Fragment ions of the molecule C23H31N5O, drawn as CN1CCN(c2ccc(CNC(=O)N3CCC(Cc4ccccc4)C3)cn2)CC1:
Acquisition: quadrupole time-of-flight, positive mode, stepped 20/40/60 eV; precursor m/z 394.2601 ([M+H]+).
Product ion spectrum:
m/e | 98.0843 | 106.0656 | 121.0766 | 133.0402 | 133.0770 | 134.0844 | 147.0917 | 161.1079 | 176.0828 | 178.1349 | 190.1348 | 202.0989 | 233.1407 | 337.2041 | 394.2614
rel_int | 27 | 34 | 75 | 23 | 96 | 115 | 32 | 33 | 999 | 284 | 805 | 71 | 65 | 85 | 498
ion | C5H10N2+ | - | C7H9N2+ | C7H5N2O+ | C8H9N2+ | C8H10N2+ | C9H11N2+ | C10H13N2+ | C9H10N3O+ | C10H16N3+ | C11H16N3+ | C11H12N3O+ | C12H17N4O+ | C20H25N4O+ | C23H32N5O+
